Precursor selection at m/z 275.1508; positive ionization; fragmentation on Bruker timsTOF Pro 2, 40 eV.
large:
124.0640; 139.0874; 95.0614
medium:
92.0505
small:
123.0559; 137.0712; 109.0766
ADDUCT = [M+H]+
NEUTRAL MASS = 274.1430
PRECURSOR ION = C14H19N4O2+
FORMULA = C14H18N4O2
SMILES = COc1ccc(C)nc1NC(=O)CCc1cnn(C)c1
